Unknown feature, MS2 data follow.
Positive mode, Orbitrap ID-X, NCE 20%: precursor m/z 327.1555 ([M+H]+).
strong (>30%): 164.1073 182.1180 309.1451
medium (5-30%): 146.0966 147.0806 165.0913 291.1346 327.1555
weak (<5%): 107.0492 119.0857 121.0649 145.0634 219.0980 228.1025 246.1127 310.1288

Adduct [M+H]+ -> M = 327.1555 - 1.0073 = 326.1482 Da
My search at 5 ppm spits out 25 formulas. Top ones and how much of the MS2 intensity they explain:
C16H26N2OS2 -1.3 ppm, 73%
C15H22N2O6 +1.3 ppm, 90%
C16H18N6O2 -2.8 ppm, 57%
The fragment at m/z 182.1180 argues against C16H26N2OS2, since only C15H22N2O6 gives a fit, namely C10H16NO2+.
Fragment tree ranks C15H22N2O6 first (+1.3 ppm, RDBE 6).
Main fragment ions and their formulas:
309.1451 C15H21N2O5+, loss of water (H2O)
182.1180 C10H16NO2+, loss of C5H7NO4
164.1073 C10H14NO+, loss of C5H9NO5
147.0806 C10H11O+, loss of C5H12N2O5
146.0966 C10H12N+, loss of C5H11NO6
Substructure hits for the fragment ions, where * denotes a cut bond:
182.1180 *NC(C)C(O)C12CC1CC=CC2=O
164.1073 *NC(C)C(*)C12CC1CC=CC2=O
147.0806 *C(C)C(*)C12CC1CC=CC2=O
Candidate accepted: C12CC=CC(=O)C1(C(O)C(C)NC(=O)C(N)CC(O)C(=O)O)C2, C15H22N2O6.
